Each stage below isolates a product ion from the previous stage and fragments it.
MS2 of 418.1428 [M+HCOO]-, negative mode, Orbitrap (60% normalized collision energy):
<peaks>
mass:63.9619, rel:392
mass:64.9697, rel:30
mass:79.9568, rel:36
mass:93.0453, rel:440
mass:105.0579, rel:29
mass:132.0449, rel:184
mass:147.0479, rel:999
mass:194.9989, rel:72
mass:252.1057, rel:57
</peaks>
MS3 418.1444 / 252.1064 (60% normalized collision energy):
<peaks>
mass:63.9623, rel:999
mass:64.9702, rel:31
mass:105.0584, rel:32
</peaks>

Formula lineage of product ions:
C20H24N3O5S-, minus C7H6N2O3 gives C13H18NO2S-
Anyone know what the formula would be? C19H23N3O3S
Propose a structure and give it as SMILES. O=C(Nc1cccnc1)Nc1cccc(CS(=O)(=O)C2CCCCC2)c1
